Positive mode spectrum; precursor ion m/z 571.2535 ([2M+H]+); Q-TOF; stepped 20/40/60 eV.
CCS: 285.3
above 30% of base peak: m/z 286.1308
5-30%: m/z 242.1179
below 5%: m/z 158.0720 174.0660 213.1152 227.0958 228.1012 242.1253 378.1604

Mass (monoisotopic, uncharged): 285.1226. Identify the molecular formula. C14H15N5O2. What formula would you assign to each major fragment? 286.1308 C14H16N5O2+. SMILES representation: n1c[nH]c2c(C)cc(-c3noc(C(C)(C)C(N)=O)n3)cc12.
